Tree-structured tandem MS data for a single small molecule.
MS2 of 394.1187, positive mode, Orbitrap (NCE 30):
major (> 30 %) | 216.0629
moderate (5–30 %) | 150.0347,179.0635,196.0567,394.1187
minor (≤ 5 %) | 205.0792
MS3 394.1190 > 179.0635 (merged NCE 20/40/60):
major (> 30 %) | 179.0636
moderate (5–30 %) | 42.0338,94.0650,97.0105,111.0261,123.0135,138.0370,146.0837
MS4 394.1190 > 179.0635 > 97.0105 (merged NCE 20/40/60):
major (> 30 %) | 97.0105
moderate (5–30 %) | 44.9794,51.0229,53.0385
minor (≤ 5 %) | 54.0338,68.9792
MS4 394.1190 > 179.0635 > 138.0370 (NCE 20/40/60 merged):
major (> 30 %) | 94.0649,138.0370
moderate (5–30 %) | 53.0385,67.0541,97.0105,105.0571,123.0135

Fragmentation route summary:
C19H19F3N3OS+ -(C10H8F3NO)-> C9H11N2S+ -(C2H3N)-> C7H8NS+
1. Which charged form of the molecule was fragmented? [M+H]+
2. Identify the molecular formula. C19H18F3N3OS
3. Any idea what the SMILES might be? Cc1nn(CCNC(=O)c2ccccc2C(F)(F)F)c(C)c1-c1cccs1
